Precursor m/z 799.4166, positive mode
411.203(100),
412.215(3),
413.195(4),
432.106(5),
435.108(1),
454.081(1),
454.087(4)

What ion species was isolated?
[2M+Na]+
neutral_monoisotopic_mass:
388.2144
Provide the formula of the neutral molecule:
C17H32N4O4S
Top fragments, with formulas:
411.203 C17H32N4NaO4S+
Which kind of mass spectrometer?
Bruker timsTOF Pro 2
Energy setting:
stepped 20/40/60 eV
Collision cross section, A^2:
278.6
